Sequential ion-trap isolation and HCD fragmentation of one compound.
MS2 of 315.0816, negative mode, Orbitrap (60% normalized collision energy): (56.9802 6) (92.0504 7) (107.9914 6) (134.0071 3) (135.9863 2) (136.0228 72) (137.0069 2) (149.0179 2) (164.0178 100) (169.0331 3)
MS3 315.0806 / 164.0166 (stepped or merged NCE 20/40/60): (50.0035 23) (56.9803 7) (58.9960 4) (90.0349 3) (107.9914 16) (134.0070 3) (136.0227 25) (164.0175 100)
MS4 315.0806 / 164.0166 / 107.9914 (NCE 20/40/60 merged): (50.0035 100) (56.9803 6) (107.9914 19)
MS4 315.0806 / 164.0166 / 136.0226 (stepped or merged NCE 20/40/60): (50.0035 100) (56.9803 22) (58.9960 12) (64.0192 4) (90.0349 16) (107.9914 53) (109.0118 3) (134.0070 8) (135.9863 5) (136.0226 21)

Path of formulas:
C16H15N2O3S-, minus C8H9NO2 gives C8H6NOS-, minus C3H4O gives C5H2NS-
C16H15N2O3S-, minus C8H9NO2 gives C8H6NOS-, minus CO gives C7H6NS-
Ion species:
[M-H]-
What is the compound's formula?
C16H16N2O3S
Name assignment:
methyl 2-[(phenylcarbamoyl)amino]-5,6-dihydro-4H-cyclopenta[b]thiophene-3-carboxylate
Suggested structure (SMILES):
O=C(Nc1ccccc1)Nc1sc2c(c1C(=O)OC)CCC2
